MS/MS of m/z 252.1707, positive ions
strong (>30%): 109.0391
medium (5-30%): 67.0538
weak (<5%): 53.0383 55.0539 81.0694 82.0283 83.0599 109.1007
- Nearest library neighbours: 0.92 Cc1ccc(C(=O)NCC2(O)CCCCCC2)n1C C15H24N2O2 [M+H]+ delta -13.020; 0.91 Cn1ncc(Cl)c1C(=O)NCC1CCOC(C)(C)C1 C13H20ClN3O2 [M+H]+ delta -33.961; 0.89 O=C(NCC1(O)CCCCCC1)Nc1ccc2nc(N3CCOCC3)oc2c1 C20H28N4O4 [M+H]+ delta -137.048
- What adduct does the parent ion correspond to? [M+H]+
- What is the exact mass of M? 251.1634
- What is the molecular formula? C13H21N3O2
- Fragment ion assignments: 109.0391 C5H5N2O+, 81.0694 C6H9+, 67.0538 C5H7+
- Which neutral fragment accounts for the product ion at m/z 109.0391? C8H17NO
- Enter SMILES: Cn1cc(C(=O)NCC2(O)CCCCCC2)cn1
- Which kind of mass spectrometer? Orbitrap ID-X
- Collision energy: 60% (normalized)
